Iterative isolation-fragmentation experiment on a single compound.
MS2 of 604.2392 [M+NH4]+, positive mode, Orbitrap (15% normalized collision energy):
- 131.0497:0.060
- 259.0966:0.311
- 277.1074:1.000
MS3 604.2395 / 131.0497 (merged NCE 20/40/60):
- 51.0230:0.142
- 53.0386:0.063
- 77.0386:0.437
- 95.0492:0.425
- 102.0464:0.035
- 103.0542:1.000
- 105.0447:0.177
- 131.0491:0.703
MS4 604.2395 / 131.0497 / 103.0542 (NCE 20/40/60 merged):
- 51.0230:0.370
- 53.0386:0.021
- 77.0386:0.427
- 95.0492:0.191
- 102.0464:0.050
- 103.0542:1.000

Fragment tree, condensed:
C30H38NO12+, minus C21H31NO11 gives C9H7O+, minus CO gives C8H7+
Formula	C30H34O12
Smiles	CC1OC(OCC2OC(OC(=O)C=Cc3ccccc3)C(O)C(O)C2O)C(OC(=O)C=Cc2ccccc2)C(O)C1O
